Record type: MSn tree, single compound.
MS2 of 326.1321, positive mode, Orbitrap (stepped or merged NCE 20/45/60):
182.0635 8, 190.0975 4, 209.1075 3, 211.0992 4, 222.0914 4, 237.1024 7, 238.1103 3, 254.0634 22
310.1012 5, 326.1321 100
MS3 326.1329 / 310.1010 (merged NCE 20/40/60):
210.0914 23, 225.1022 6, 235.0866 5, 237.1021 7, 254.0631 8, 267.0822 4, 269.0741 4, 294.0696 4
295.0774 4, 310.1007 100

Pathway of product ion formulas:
C18H20N3OS+, minus CH4 gives C17H16N3OS+
1. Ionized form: [M+H]+
2. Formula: C18H19N3OS
3. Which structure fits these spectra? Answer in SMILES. c1ccc(-c2nc(NC)sc2-c2ncc(C)c(OC)c2C)cc1
